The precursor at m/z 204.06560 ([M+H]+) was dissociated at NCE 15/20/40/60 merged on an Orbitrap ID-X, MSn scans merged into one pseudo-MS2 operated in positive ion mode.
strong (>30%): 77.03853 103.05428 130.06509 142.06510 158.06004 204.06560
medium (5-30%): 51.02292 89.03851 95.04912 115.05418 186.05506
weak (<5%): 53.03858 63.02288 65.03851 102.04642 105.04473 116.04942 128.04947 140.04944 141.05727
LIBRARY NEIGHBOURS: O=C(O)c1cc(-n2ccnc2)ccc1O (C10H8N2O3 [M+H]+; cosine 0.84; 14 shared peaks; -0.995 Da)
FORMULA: C11H9NO3
NAME: 4-hydroxy-8-methylquinoline-3-carboxylic acid
SMILES: Cc1cccc2c(=O)c(C(=O)O)c[nH]c12
